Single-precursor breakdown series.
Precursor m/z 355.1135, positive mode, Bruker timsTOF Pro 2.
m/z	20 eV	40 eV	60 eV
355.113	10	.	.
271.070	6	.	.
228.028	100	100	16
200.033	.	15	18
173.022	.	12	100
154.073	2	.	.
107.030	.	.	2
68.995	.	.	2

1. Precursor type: [M+H]+
2. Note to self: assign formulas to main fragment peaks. 228.028 C10H5F3NO2+; 200.033 C9H5F3NO+
3. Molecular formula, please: C14H13F3N6O2
4. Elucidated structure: CC(NC(=O)c1cc2ccc(OC(F)(F)F)cc2[nH]1)c1nnnn1C
